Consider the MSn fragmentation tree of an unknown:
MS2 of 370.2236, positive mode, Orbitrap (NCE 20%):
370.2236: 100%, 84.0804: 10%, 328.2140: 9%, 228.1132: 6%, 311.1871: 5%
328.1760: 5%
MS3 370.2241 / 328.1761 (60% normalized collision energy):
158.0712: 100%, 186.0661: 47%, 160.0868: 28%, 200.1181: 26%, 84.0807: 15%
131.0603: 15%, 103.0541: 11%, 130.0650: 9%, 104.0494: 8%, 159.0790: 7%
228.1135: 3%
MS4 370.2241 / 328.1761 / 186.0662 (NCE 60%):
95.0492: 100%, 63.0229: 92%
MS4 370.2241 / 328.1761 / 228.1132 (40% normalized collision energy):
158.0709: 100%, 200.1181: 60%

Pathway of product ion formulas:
C20H28N5O2+, minus C3H6 gives C17H22N5O2+, minus C7H14N2O gives C10H8N3O+
C20H28N5O2+, minus C3H6 gives C17H22N5O2+, minus C4H8N2O gives C13H14N3O+
1. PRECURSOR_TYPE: [M+H]+
2. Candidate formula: C20H27N5O2
3. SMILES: CC(=O)NC1CCCN(C(=O)c2cc(C3CC3)nc3c2cnn3C(C)C)C1
